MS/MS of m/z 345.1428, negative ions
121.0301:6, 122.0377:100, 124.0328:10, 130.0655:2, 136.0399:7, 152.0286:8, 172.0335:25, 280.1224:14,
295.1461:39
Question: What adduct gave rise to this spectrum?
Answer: [M-H]-
Question: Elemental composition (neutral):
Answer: C19H20F2N2O2
Question: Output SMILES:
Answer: COc1cc(CNCCc2c[nH]c3ccccc23)ccc1OC(F)F
Question: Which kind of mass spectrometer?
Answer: Bruker timsTOF Pro 2
Question: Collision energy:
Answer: 40 eV
Question: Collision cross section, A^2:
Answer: 175.5
